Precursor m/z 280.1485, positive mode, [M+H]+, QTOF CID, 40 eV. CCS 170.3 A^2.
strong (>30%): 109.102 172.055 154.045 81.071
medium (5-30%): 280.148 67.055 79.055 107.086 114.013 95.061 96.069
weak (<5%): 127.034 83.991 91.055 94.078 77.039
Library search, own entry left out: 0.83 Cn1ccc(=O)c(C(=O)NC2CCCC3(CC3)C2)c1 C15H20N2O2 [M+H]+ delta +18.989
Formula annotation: C14H21N3OS
Can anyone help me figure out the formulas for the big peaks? 172.055 C6H10N3OS+; 154.045 C6H8N3S+; 114.013 C3H4N3S+; 109.102 C8H13+; 107.086 C8H11+; 81.071 C6H9+; 79.055 C6H7+; 67.055 C5H7+
Loss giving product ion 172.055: C8H12
What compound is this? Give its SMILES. OCc1nnc(SCC23CCC(CC2)C3)n1C1CC1
